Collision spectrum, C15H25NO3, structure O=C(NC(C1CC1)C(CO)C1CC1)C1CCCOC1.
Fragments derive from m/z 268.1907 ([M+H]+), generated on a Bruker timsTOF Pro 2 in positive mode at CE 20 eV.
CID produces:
strong (>30%): 113.061 [C6H9O2+] 130.087 [C6H12NO2+] 268.191 [C15H26NO3+]
medium (5-30%): 79.055 [C6H7+] 85.066 [C5H9O+] 93.071 [C7H9+] 121.102 [C9H13+] 138.128 [C9H16N+] 156.139 [C9H18NO+] 182.118 [C10H16NO2+] 200.128 [C10H18NO3+] 250.181 [C15H24NO2+]
